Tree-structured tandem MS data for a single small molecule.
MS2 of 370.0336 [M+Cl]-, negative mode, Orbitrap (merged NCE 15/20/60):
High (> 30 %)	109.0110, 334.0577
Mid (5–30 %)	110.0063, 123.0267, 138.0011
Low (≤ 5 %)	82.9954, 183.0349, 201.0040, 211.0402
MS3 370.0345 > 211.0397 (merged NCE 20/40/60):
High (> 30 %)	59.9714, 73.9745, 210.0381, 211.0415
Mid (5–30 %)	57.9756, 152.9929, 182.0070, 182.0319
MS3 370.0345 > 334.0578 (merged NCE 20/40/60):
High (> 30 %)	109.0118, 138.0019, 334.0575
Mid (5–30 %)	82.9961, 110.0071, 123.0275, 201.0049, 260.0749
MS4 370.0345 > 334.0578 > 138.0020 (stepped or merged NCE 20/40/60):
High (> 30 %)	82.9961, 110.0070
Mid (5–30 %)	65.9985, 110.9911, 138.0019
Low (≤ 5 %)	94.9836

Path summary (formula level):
C16H17ClNO3S2- -(ClH)-> C16H16NO3S2- -(C10H12O2S)-> C6H4NOS-
{"formula": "C16H17NO3S2", "smiles": "CCOC(=O)c1sc(NC(=O)CSc2ccccc2)cc1C"}
